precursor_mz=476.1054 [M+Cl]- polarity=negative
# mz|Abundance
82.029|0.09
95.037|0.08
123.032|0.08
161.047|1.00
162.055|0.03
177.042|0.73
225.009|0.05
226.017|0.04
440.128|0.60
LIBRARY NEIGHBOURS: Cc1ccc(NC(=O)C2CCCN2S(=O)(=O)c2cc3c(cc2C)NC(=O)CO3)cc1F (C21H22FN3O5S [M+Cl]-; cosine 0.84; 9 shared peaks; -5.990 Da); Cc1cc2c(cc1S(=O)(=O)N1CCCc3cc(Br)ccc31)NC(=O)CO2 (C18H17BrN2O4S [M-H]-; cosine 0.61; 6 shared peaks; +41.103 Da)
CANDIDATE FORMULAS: C22H23N3O5S (+0.4 ppm), C14H24F5N3O5S (+0.7 ppm), C17H30Cl2N3O4P (+2.0 ppm), C12H29FN3O9PS (+3.1 ppm); 115 CHNOPSFCl formulas within 5 ppm
FORMULA: C22H23N3O5S
PRECURSOR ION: C22H23ClN3O5S-
FRAGMENTS: 440.128 C22H22N3O5S-; 162.055 C9H8NO2-
NAME: 7-{[2-(2,3-DIHYDRO-1H-INDOLE-1-CARBONYL)PYRROLIDIN-1-YL]SULFONYL}-6-METHYL-3,4-DIHYDRO-2H-1,4-BENZOXAZIN-3-ONE
SMILES: Cc1cc2c(cc1S(=O)(=O)N1CCCC1C(=O)N1CCc3ccccc31)OCC(=O)N2
INSTRUMENT: Orbitrap ID-X
COLLISION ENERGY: merged NCE 15/20/60
